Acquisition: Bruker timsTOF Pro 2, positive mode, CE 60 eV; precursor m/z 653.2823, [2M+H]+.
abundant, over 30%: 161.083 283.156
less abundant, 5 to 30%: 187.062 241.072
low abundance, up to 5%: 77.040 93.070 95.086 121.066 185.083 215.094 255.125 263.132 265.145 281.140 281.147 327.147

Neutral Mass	326.1379
Formula	C17H18N4O3
Fragments	283.156 C16H19N4O+; 241.072 C12H9N4O2+; 187.062 C9H7N4O+; 161.083 C8H9N4+; 121.066 C8H9O+
Smiles	O=C(O)C1(C(=O)Nc2cccc(-c3nnc[nH]3)c2)CC2(CCC2)C1
